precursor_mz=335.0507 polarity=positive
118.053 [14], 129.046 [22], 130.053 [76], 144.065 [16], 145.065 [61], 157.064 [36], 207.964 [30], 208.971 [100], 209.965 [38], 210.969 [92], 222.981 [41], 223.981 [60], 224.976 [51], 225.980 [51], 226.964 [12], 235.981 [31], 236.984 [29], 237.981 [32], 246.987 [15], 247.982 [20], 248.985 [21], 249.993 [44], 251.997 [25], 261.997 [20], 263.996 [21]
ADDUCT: [M+H]+
FORMULA: C14H15BrN4O
SMILES: C1CC(C(N)=O)CN(c2ccnc3cc(Br)cnc23)C1
NAME: 1-(7-bromo-1,5-naphthyridin-4-yl)piperidine-3-carboxamide
INSTRUMENT: Bruker timsTOF Pro 2
COLLISION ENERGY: 60 eV
CCS: 164.7
